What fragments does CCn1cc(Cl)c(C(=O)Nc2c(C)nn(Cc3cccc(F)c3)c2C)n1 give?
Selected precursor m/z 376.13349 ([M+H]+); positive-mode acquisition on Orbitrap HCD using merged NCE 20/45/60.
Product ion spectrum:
dominant, over 30% at m/z 109.04467 [C7H6F+]	376.13321 [C18H20ClFN5O+].
intermediate, 5 to 30% at m/z 175.02696	157.01623 [C6H6ClN2O+].
minor, up to 5% at m/z 128.98502 [C4H2ClN2O+]	83.02911	143.03696	267.08844 [C11H14ClN5O+]	232.11962 [C11H14N5O+].
